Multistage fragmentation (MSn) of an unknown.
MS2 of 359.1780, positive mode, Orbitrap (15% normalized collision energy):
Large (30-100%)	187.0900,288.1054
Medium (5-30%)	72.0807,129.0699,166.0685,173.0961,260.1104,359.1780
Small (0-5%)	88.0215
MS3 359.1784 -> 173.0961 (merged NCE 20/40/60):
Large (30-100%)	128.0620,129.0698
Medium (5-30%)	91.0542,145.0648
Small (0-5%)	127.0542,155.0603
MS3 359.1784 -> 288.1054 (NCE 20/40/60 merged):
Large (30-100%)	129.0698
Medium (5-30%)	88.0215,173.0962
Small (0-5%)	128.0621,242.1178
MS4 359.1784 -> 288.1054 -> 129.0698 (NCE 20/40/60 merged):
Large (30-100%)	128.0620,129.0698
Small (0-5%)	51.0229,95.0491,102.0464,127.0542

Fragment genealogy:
C20H27N2O2S+ -(C8H14N2OS)-> C12H13O+
C20H27N2O2S+ -(C4H9N)-> C16H18NO2S+ -(C6H9NO2S)-> C10H9+
{"adduct": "[M+H]+", "formula": "C20H26N2O2S", "smiles": "O=C(C1CSCN1C(=O)CC1CCc2ccccc2C1)N1CCCC1"}
